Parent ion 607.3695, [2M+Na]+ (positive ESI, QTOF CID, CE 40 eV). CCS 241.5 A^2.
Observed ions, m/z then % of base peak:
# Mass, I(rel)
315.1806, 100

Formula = C15H24N4O2
Precursor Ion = C30H48N8NaO4+
